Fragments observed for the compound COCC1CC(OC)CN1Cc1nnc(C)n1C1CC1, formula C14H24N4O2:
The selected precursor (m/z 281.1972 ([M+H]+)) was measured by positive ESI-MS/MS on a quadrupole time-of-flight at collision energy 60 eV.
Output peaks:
strong (>30%): 94.0658
medium (5-30%): 71.0505 80.0504 81.0581 86.0600 93.0578 96.0813 97.0649 126.0919 158.1184
weak (<5%): 67.0543 78.0340 82.0657 128.1074
Ion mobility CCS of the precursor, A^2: 164.1
